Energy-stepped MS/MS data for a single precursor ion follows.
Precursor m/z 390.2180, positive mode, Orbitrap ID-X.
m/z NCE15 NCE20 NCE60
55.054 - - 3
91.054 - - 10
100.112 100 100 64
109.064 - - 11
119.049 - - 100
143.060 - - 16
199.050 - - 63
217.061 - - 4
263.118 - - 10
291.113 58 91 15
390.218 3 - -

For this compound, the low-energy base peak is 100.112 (C6H14N+) and the high-energy base peak is 119.049 (C8H7O+).
1. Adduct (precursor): [M+H]+
2. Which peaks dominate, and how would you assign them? 291.113 C18H15N2O2+, 263.118 C17H15N2O+, 199.050 C11H7N2O2+, 143.060 C9H7N2+, 119.049 C8H7O+, 109.064 C7H9O+, 100.112 C6H14N+, 91.054 C7H7+
3. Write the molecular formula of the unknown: C24H27N3O2
4. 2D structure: Cc1cccc(C(=O)Nc2c(C(=O)N3CCC(C)CC3)[nH]c3ccc(C)cc23)c1
